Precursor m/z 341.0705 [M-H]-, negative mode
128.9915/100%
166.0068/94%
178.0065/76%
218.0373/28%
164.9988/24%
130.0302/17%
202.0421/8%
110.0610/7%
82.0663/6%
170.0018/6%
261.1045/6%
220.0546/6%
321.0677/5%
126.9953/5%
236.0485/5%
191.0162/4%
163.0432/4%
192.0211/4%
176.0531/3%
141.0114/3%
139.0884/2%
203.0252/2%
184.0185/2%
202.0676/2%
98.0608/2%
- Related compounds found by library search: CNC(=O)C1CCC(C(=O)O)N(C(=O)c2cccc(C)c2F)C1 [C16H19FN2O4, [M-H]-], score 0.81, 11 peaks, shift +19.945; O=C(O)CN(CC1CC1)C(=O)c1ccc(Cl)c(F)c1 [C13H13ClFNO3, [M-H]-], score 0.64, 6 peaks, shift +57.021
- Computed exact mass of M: 342.0783
- Neutral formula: C15H16ClFN2O4
- What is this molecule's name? (2S,5S)-1-(5-chloro-2-fluorobenzoyl)-5-(methylcarbamoyl)piperidine-2-carboxylic acid
- Annotated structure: c1(C(=O)N2CC(C(=O)NC)CCC2C(=O)O)cc(Cl)ccc1F
- Instrument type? Bruker timsTOF Pro 2
- CE: 40 eV
- CCS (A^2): 173.9
